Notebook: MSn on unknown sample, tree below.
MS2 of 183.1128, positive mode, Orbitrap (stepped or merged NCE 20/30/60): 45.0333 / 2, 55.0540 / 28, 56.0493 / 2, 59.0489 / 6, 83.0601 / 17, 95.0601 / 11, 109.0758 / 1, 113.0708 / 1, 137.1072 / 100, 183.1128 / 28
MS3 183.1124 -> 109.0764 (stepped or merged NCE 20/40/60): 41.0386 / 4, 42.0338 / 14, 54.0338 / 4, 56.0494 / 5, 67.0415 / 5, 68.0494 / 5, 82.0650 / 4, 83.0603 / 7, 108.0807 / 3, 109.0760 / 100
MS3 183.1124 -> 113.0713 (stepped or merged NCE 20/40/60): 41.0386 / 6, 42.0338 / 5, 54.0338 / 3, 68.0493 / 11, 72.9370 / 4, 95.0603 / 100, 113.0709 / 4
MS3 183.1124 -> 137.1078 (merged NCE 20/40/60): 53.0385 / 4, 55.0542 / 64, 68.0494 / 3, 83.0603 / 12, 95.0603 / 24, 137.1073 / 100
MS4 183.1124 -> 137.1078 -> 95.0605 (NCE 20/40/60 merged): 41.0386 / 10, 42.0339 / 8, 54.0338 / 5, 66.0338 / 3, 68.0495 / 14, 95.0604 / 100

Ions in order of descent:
C9H15N2O2+ -(C3H6O2)-> C6H9N2+
C9H15N2O2+ -(C4H6O)-> C5H9N2O+
C9H15N2O2+ -(CH2O2)-> C8H13N2+ -(C3H6)-> C5H7N2+
How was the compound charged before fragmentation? [M+H]+
Which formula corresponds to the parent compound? C9H14N2O2
Compound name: 3-methyl-2-(4-methyl-1H-pyrazol-1-yl)butanoic acid
Deduced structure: Cc1cnn(C(C(=O)O)C(C)C)c1
